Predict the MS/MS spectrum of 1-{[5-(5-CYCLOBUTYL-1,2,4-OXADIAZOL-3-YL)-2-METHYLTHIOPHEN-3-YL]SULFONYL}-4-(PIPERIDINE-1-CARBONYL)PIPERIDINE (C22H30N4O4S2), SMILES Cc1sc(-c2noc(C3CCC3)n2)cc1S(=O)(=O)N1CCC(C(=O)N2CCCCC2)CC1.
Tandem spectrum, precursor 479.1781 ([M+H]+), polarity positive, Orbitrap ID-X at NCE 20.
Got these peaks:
[479.1775 100.0]
[259.1110 30.6]
[366.0937 24.1]
[86.0962 23.3]
[394.0889 20.2]
[397.1362 12.5]
[312.0473 2.7]
